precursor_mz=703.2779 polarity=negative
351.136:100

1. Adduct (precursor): [2M-H]-
2. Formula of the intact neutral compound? C20H20N2O4
3. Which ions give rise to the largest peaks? 351.136 C20H19N2O4-
4. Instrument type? Bruker timsTOF Pro 2
5. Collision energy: 20 eV
6. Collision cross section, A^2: 260.2
